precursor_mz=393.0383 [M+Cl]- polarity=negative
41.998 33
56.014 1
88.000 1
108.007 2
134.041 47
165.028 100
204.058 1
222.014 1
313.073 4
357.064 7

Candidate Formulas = C14H10F4N4O3 (0.0 ppm), C11H15Cl2F3N6 (+0.5 ppm), C17H12F2N4OS (-3.0 ppm), C15H20ClN2O2PS (+4.8 ppm); 73 CHNOPSFCl formulas within 5 ppm
Formula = C14H10F4N4O3
Diagnostic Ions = 41.998 = cyanate
Groups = benzene ring; trifluoromethyl; aryl fluoride
Smiles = O=c1onc(Cc2ccc(F)cc2)n1Cc1nc(CC(F)(F)F)no1
Instrument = Orbitrap ID-X
Collision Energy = NCE 20%
